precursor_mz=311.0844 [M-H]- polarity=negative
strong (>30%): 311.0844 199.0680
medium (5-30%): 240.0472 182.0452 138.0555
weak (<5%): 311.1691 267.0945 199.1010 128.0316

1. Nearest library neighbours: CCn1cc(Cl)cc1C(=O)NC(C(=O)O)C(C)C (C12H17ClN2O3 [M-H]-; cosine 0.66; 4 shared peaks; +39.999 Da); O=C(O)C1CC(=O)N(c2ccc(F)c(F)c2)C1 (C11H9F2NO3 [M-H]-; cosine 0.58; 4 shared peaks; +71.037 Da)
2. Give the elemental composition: C14H14F2N2O4
3. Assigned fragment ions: 267.0945 C13H13F2N2O2-; 199.0680 C12H8FN2-; 182.0452 C8H8NO4-; 138.0555 C7H8NO2-
4. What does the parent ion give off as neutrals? CO2 (carbon dioxide) to 267.0945
5. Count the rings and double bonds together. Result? 8
6. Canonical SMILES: OC(=O)C1CC1C(=O)N(C)CC(=O)Nc1cc(F)cc(F)c1
7. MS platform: Orbitrap ID-X
8. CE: 20% (normalized)
